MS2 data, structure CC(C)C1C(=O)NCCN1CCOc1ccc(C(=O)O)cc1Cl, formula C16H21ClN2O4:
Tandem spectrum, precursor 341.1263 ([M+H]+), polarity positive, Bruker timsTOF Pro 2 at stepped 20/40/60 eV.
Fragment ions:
mz,relative abundance
110.097,12
270.090,44
296.105,10
313.132,100
341.127,20
Collision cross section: 179.7
